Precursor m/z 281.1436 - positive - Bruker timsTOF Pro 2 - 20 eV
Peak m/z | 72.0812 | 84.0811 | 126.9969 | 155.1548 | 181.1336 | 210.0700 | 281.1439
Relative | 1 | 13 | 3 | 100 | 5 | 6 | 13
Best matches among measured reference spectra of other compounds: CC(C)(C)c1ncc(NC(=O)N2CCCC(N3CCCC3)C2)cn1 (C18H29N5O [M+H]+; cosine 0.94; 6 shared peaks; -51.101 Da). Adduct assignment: [M+H]+. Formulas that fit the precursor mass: C13H20N4OS (+1.9 ppm), C15H21ClN2O (+7.4 ppm), C14H21N2O2P (+8.1 ppm); 18 CHNOPSFCl formulas within 10 ppm. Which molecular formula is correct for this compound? C13H20N4OS. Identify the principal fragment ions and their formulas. 210.0700 C9H12N3OS+, 181.1336 C10H17N2O+, 155.1548 C9H19N2+, 126.9969 C4H3N2OS+, 84.0811 C5H10N+. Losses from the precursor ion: C4H9N (pyrrolidine) to 210.0700. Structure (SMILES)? O=C(Nc1nccs1)N1CCCC1CN1CCCC1. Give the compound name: 2-[(pyrrolidin-1-yl)methyl]-N-(1,3-thiazol-2-yl)pyrrolidine-1-carboxamide.
